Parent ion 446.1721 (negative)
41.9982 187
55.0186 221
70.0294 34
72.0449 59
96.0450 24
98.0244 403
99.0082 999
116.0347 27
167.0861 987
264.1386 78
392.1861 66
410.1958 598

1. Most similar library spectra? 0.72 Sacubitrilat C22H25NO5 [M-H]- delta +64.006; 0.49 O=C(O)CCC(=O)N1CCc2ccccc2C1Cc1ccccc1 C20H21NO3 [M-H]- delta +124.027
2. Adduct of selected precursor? [M+Cl]-
3. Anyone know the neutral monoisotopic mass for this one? 411.2046
4. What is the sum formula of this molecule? C24H29NO5
5. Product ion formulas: 410.1958 C24H28NO5-; 392.1861 C24H26NO4-; 264.1386 C18H18NO-; 167.0861 C13H11-; 99.0082 C4H3O3-; 98.0244 C4H4NO2-; 55.0186 C3H3O-; 41.9982 CNO-
6. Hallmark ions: 41.9982 = cyanate
7. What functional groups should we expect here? carboxylic acid, ester, amide, benzene ring
8. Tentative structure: C(=O)(O)CCC(=O)NC(Cc1ccc(-c2ccccc2)cc1)CC(C)C(=O)OCC
9. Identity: Sacubitril
10. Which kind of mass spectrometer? Orbitrap ID-X, MSn scans merged into one pseudo-MS2
11. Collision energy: stepped or merged NCE 20/30/40/60
